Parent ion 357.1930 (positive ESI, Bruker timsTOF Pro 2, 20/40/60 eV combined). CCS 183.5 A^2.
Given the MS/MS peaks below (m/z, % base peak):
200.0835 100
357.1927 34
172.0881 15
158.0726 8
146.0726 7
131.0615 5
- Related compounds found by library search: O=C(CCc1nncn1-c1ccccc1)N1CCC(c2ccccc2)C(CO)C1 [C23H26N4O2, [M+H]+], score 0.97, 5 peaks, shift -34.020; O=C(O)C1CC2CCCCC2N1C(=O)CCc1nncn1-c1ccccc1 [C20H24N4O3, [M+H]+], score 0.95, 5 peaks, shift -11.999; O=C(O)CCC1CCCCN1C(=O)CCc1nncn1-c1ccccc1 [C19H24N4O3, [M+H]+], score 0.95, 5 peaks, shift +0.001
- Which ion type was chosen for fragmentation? [M+H]+
- So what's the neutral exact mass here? 356.1848
- Best-fit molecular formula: C19H24N4O3
- Structure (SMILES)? O=C(O)CCC1CCCN(C(=O)CCc2nncn2-c2ccccc2)C1
